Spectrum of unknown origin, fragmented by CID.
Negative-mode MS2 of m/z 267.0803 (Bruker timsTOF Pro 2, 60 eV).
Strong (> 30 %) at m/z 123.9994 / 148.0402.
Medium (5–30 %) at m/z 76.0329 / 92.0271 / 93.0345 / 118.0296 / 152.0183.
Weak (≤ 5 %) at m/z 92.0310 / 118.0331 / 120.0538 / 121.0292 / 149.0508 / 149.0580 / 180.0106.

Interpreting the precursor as [M-H]- gives M = 267.0803 + 1.0073, i.e. 268.0876 Da.
Elemental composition C12H16N2O3S (-2.2 ppm, RDBE 6), picked from 29 formulas within 10 ppm.
Assigned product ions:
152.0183 C7H6NOS-, loss of C5H9NO2
123.9994 C6H4OS-, loss of C6H11N2O2
118.0296 C7H4NO-, loss of C5H11NO2S
76.0329 C6H4-, loss of C6H11N2O3S
Annotation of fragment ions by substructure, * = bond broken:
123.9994 *c1ccc(S(*)=O)cc1
118.0296 *NC(=O)c1ccc(*)cc1
76.0329 *c1ccc(*)cc1
Verdict: CC(=O)NCCNC(=O)c1ccc(S(C)=O)cc1 (formula C12H16N2O3S).
